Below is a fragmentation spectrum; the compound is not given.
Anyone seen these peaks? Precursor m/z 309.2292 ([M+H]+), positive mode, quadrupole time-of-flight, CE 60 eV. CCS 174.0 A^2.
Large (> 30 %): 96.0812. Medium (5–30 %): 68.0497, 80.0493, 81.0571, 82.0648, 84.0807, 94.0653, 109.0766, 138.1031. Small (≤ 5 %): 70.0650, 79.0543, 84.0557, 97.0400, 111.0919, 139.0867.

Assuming [M+H]+, what neutral mass results? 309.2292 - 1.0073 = 308.2219 Da.
The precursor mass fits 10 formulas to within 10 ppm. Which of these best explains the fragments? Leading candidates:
C9H28N10S 0.0 ppm, 76%
C16H28N4O2 +2.3 ppm, 100%
C14H33N2O3P -3.1 ppm, 20%
C9H25FN10O +7.3 ppm, 76%
C11H26F2N8 -9.5 ppm, 79%
We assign C16H28N4O2, which fits the MS/MS peaks best (+2.3 ppm; RDBE = 5).
Fragment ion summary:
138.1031 C7H12N3+, loss of C9H17NO2
109.0766 C6H9N2+, loss of C10H20N2O2
96.0812 C6H10N+, loss of C10H19N3O2
94.0653 C6H8N+, loss of C10H21N3O2
84.0807 C5H10N+, loss of C11H19N3O2; tetrahydropyridinium (piperidine type)
82.0648 C5H8N+, loss of C11H21N3O2
81.0571 C5H7N+, loss of C11H22N3O2
80.0493 C5H6N+, loss of C11H23N3O2
68.0497 C4H6N+, loss of C12H23N3O2
Here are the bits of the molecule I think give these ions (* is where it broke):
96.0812 *CN1CCCC(*)C1
94.0653 *CN1CCCC(*)C1
84.0807 *C1CCCN(*)C1
82.0648 *C1CCCN(*)C1
Record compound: 1-[({1-[(5-methyl-1,2,4-oxadiazol-3-yl)methyl]piperidin-3-yl}amino)methyl]cyclohexan-1-ol [C16H28N4O2] n1oc(C)nc1CN1CCCC(NCC2(O)CCCCC2)C1
